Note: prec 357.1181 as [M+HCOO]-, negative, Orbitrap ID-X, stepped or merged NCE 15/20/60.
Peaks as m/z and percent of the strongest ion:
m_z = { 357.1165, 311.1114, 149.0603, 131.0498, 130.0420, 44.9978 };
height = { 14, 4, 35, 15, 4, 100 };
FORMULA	C15H20O7
PRECURSOR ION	C16H21O9-
CLASS	Carbohydrates and carbohydrate conjugates
GROUPS	alcohol; glycoside; benzene ring
SMILES	OCC=Cc1ccc(OC2OC(CO)C(O)C(O)C2O)cc1
NAME	p-Coumaryl alcohol 4-O-glucoside
